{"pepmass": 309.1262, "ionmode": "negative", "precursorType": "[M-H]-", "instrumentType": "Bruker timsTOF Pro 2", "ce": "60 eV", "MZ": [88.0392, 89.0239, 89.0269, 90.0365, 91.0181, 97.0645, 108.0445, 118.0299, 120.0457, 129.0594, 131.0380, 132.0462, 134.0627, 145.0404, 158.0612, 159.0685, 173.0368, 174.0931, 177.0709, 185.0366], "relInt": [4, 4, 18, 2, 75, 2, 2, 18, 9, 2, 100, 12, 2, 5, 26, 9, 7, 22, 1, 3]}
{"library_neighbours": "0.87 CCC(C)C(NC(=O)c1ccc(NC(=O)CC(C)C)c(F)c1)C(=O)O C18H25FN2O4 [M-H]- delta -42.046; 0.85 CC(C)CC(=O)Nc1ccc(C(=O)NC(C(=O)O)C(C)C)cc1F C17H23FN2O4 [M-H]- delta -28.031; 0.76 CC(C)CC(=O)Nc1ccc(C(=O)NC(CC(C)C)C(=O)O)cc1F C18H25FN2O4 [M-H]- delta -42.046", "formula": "C15H19FN2O4", "fragments": "158.0612 C10H8NO-; 131.0380 C8H5NO-; 120.0457 C7H6NO-; 118.0299 C7H4NO-; 89.0269 C6H3N-; 88.0392 C3H6NO2-", "rdbe": "7", "name": "(2R)-2-{[3-fluoro-4-(3-methylbutanamido)phenyl]formamido}propanoic acid", "smiles": "CC(C)CC(=O)Nc1ccc(C(=O)NC(C)C(=O)O)cc1F"}
